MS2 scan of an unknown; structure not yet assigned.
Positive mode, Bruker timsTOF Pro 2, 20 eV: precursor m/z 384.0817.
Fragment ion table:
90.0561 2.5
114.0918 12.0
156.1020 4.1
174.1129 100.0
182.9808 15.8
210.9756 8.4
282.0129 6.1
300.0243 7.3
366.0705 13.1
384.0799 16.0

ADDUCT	[M+H]+
FORMULA	C17H22BrNO4
SMILES	OC(=O)CCN(C(=O)CCc1ccccc1Br)C1CCOCC1
